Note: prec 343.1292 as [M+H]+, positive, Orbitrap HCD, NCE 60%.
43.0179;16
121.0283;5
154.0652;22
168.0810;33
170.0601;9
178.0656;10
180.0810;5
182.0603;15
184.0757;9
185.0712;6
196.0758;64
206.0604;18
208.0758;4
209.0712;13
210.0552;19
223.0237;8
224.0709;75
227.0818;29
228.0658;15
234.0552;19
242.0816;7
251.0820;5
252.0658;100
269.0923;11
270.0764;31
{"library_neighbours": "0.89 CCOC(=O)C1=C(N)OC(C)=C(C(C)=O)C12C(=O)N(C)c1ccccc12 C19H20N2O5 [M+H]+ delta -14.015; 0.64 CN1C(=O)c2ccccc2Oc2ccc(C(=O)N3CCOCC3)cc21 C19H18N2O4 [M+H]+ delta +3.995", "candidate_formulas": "C18H18N2O5 (+1.0 ppm), C13H19ClN6O3 (+3.5 ppm), C21H17F3O (-3.6 ppm); 35 CHNOPSFCl formulas within 5 ppm", "formula": "C18H18N2O5", "smiles": "CCOC(=O)C1=C(N)OC(C)=C(C(C)=O)C12C(=O)Nc1ccccc12"}
